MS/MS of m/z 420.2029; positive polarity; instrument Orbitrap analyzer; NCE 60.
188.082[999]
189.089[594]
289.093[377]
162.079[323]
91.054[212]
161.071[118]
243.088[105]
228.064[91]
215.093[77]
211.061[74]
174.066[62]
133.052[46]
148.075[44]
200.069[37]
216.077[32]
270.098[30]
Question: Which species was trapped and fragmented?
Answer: [M+H]+
Question: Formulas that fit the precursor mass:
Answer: C19H30FNO8 (+0.2 ppm), C23H25N5O3 (-0.3 ppm), C13H31F2N7O2S2 (+1.8 ppm); 54 CHNOPSFCl formulas within 5 ppm
Question: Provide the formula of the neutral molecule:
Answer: C23H25N5O3
Question: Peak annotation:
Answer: 243.088 C12H11N4O2+; 215.093 C11H11N4O+; 211.061 C11H7N4O+; 148.075 C9H10NO+; 91.054 C7H7+
Question: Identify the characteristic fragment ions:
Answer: 91.054 = benzyl/tropylium
Question: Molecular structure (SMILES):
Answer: COc1ccc(N2CCn3c2nnc(C(=O)NC(C)CCc2ccccc2)c3=O)cc1
